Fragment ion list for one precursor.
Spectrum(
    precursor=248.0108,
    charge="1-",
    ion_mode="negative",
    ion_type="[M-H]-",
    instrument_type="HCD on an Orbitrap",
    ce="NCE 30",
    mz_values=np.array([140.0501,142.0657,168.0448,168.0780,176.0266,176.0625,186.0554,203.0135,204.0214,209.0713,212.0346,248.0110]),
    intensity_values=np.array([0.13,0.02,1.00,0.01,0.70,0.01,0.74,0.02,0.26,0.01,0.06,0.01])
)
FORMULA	C12H8ClNO3
SMILES	O=C(O)c1ccc(=O)n(-c2cccc(Cl)c2)c1
